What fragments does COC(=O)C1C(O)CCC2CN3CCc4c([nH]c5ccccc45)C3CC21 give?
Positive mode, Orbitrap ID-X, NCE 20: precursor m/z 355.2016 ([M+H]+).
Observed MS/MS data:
(144.0806,19) = C10H10N+ | (212.1281,14) = C11H18NO3+ | (224.1281,2) = C12H18NO3+ | (355.2014,100) = C21H27N2O3+
